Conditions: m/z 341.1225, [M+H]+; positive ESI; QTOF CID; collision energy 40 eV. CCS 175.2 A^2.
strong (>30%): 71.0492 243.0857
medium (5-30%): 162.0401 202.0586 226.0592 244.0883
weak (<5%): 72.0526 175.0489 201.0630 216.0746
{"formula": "C15H15F3N4O2", "smiles": "C(F)(F)(F)c1ccc(-n2nc(C)cc2NC(=O)C2CCCO2)nc1"}
